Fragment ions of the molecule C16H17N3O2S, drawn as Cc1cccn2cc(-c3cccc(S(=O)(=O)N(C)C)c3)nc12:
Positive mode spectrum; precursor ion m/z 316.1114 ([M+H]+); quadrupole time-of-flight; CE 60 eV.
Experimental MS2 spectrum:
92.050;16
180.081;9
181.079;7
182.084;5
205.077;7 C14H9N2+
206.084;19 C14H10N2+
207.092;100 C14H11N2+
208.099;54 C14H12N2+
